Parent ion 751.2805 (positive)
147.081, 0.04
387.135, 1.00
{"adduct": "[2M+Na]+", "neutral_mass": "364.1457", "formula": "C18H24N2O4S", "precursor_ion": "C36H48N4NaO8S2+", "fragments": "147.081 C10H11O+", "smiles": "c1(CCS(=O)(=O)N2CC3CCCC3C2C(N)=O)ccc2c(c1)CCO2", "instrument": "Bruker timsTOF Pro 2", "collision_energy": "stepped 20/40/60 eV", "ccs": "269.4"}
